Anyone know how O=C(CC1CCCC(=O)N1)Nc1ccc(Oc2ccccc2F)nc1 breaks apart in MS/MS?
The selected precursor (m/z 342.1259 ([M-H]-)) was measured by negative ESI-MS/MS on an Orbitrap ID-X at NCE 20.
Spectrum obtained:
# s (>30%)
342.1260 [C18H17FN3O3-]
# m (5-30%)
203.0623 [C11H8FN2O-]; 322.1200 [C18H16N3O3-]
# w (<5%)
200.0831 [C11H10N3O-]
